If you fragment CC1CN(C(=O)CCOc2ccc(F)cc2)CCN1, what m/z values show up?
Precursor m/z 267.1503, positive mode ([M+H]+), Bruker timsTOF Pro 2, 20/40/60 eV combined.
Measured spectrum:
ProductMz|int|label
267.151|100|C14H20FN2O2+
101.108|91|C5H13N2+
95.030|45|C6H4F+
155.119|35|C8H15N2O+
125.041|32|C7H6FO+
210.093|27|C11H13FNO2+
97.046|15|C6H6F+
250.125|15|C14H17FNO2+
167.051|12|C9H8FO2+
84.082|10|C5H10N+
224.109|6|C12H15FNO2+
127.088|6|C6H11N2O+
75.024|6|
98.061|6|C5H8NO+
77.040|4|
74.017|3|
CCS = 160.5
